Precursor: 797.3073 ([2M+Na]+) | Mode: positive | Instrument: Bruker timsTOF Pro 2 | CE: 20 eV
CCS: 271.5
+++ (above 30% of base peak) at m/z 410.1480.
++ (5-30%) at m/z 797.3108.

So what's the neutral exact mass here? 387.1583. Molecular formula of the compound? C23H21N3O3. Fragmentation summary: 410.1480 C23H21N3NaO3+.
